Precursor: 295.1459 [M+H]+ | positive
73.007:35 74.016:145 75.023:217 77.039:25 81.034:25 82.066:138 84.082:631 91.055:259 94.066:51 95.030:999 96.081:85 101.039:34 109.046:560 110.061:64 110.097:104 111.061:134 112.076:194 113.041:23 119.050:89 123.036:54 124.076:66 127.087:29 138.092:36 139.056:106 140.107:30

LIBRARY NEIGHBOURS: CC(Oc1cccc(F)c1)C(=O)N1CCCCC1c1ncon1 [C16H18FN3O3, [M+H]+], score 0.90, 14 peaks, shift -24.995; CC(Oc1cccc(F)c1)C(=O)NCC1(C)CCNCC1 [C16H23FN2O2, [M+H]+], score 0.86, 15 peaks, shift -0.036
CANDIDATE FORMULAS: C12H20F2N2O4 (-1.7 ppm), C15H19FN2O3 (+2.2 ppm), C13H21F3N2S (+3.0 ppm), C9H20FN6O2P (+5.7 ppm), C8H22N8S2 (-7.7 ppm); 25 CHNOPSFCl formulas within 10 ppm
FORMULA: C15H19FN2O3
FRAGMENTS: 109.046 C7H6F+; 95.030 C6H4F+; 84.082 C5H10N+
DIAGNOSTIC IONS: 109.046 = fluorobenzyl, 84.082 = tetrahydropyridinium (piperidine type)
GROUPS: amide, benzene ring, piperidine, aryl fluoride
SMILES: CC(Oc1ccc(F)cc1)C(=O)N1CCCC(C(N)=O)C1
INSTRUMENT: Bruker timsTOF Pro 2
COLLISION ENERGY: 60 eV
CCS: 165.4
